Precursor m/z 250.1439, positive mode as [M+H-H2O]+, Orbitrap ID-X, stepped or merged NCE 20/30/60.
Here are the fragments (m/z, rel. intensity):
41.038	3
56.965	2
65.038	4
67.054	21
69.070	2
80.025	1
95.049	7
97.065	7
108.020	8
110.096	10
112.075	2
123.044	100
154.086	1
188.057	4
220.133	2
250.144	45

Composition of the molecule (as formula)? C14H21NO4. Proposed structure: CCc1occc1C(=O)N(C)CC1(O)CCOCC1.
